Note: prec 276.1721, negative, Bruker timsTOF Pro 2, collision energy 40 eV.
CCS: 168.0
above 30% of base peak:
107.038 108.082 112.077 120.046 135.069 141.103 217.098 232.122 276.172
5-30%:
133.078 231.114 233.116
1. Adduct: [M-H]-
2. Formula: C15H23N3O2
3. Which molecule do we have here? 3-(propan-2-yl)-4-(2-propyl-1H-pyrrole-3-carbonyl)piperazin-2-one
4. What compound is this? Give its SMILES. CCCc1[nH]ccc1C(=O)N1CCNC(=O)C1C(C)C
